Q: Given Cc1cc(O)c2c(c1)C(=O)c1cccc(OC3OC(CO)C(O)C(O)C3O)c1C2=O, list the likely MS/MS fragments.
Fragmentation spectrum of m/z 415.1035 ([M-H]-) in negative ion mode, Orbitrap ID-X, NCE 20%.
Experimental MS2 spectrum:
- +++ (over 30%): 253.0495 [C15H9O4-]
- ++ (5 to 30%): 277.0496 [C17H9O4-],295.0602 [C17H11O5-]
- + (up to 5%): 113.0237 [C5H5O3-],249.0545 [C16H9O3-],267.0651 [C16H11O4-]
